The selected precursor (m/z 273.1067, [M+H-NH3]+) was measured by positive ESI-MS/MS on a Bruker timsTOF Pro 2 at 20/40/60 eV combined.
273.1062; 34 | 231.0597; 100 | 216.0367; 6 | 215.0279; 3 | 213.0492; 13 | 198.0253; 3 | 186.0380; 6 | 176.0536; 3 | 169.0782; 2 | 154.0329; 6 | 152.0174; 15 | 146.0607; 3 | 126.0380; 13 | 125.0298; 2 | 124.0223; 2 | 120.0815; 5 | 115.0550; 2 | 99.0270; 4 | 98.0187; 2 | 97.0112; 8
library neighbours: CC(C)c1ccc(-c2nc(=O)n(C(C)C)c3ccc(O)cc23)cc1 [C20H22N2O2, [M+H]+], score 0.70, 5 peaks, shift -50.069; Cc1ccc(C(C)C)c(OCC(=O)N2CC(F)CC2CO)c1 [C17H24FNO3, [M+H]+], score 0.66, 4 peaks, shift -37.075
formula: C15H19N3OS
precursor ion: C15H17N2OS+
neutral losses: C3H6 (propene) to 231.0597
smiles: C(C)(C)c1scnc1C(=O)Nc1cc(C)cc(CN)c1
name: N-[3-(aminomethyl)-5-methylphenyl]-5-(propan-2-yl)-1,3-thiazole-4-carboxamide
